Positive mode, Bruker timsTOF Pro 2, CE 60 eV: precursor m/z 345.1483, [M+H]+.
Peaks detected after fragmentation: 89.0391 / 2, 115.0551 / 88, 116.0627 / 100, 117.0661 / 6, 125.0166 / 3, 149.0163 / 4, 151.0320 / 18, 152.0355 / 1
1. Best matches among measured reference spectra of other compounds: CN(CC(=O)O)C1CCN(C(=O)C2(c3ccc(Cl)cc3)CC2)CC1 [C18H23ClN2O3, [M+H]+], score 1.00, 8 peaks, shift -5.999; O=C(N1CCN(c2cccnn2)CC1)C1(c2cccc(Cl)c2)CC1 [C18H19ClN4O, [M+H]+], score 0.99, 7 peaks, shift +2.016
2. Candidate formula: C18H21ClN4O
3. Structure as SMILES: O=C(N1CCCC(Cn2cncn2)C1)C1(c2ccc(Cl)cc2)CC1
